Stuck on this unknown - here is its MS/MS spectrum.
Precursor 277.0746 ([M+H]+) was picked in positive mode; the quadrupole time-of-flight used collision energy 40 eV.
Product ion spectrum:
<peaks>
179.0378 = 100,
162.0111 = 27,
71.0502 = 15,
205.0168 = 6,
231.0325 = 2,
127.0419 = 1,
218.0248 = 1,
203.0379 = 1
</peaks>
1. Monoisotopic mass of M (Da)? 276.0666
2. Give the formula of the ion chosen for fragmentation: C14H14ClN2O2+
3. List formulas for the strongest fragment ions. 205.0168 C10H6ClN2O+, 179.0378 C9H8ClN2+, 162.0111 C9H5ClN+, 71.0502 C4H7O+
4. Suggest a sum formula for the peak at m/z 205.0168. C10H6ClN2O+
5. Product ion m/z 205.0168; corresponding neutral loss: C4H8O
6. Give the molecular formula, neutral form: C14H13ClN2O2
7. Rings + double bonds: 9
8. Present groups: amide; benzene ring; pyridine; aryl chloride
9. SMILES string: O=C(Nc1cc(Cl)c2ccccc2n1)C1CCCO1
